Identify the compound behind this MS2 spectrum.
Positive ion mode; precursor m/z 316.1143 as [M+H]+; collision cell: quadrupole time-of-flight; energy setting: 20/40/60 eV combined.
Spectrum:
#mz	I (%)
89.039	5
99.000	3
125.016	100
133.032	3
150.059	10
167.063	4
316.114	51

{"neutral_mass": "315.1060", "fragments": "167.063 C10H12Cl+, 150.059 C5H12NO2S+, 133.032 C5H9O2S+, 125.016 C7H6Cl+, 89.039 C7H5+", "formula": "C15H22ClNO2S", "smiles": "CCC(CNC1CCCS(=O)(=O)C1)c1ccc(Cl)cc1"}
